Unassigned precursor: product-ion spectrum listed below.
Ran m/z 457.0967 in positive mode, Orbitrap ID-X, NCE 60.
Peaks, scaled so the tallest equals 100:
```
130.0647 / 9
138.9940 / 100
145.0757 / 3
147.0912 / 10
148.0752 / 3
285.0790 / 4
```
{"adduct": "[M+H]+", "formula": "C23H21ClN2O4S", "groups": "amide, methoxy, aniline nitrogen, sulfonamide, benzene ring, aryl chloride", "smiles": "COc1ccc(S(=O)(=O)N2CCCc3cc(NC(=O)c4ccccc4Cl)ccc32)cc1", "name": "2-chloro-N-[1-(4-methoxybenzenesulfonyl)-1,2,3,4-tetrahydroquinolin-6-yl]benzamide"}
